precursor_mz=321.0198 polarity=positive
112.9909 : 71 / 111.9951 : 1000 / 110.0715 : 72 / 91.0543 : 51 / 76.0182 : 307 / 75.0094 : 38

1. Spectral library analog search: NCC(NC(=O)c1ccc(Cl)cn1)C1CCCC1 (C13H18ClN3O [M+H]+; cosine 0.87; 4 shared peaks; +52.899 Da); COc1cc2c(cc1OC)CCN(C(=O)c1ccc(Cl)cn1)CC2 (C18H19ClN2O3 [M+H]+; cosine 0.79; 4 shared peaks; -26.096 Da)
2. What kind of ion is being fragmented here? [M+H-NH3]+
3. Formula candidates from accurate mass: C8H12ClF4N5OS (+1.0 ppm), C15H13Cl2N3O2 (+1.8 ppm), C12H17FNO3PS2 (+5.7 ppm), C8H18Cl2FN5S2 (+7.7 ppm), C15H16NO2PS2 (+9.1 ppm); 106 CHNOPSFCl formulas within 10 ppm
4. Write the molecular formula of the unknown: C15H13Cl2N3O2
5. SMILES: CC(NC(=O)c1ncccc1Cl)(C(N)=O)c1cccc(Cl)c1
6. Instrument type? Bruker timsTOF Pro 2
7. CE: 60 eV
8. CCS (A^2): 175.0
